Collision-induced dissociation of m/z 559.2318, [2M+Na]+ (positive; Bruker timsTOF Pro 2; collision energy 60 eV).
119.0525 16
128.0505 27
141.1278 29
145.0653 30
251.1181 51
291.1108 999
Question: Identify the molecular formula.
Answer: C16H16N2O2
Question: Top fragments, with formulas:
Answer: 291.1108 C16H16N2NaO2+, 251.1181 C16H15N2O+
Question: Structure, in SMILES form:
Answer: O=C(c1nccc2ccccc12)N1CC(O)C2(CC2)C1
